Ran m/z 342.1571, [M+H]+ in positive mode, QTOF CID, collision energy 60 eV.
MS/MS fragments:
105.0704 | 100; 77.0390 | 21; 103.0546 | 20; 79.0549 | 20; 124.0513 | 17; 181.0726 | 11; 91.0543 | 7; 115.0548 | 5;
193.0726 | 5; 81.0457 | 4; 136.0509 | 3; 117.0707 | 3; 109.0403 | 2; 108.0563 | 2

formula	C17H19N5O3
smiles	c1ccccc1C(C)NC(=O)Cn1cnc2c1c(=O)n(C)c(=O)n2C
